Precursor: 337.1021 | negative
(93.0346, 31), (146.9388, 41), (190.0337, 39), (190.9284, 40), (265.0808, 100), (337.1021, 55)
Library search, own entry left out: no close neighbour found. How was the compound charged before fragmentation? [M-H]-. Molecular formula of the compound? C19H18N2O2S. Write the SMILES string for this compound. Cc1nc(-c2ccc(NC(=O)C(C)Oc3ccccc3)cc2)cs1. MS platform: Orbitrap ID-X. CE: NCE 20.
